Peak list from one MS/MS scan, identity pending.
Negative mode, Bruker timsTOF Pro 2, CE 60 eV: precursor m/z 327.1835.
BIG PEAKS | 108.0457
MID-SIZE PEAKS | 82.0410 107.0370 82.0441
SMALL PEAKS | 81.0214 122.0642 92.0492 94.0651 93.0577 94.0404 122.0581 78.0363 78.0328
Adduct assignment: [M-H]-. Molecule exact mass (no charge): 328.1899. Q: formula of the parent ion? C18H23N4O2-. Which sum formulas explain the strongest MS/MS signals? 108.0457 C6H6NO-; 82.0410 C3H4N3-. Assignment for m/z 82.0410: C3H4N3-. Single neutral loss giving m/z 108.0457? C12H17N3O. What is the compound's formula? C18H24N4O2. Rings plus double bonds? 9. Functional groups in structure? amide, pyridine, pyrazole. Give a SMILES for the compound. Cc1cccn(CC(=O)Nc2ccnn2CC2CCCCC2)c1=O.
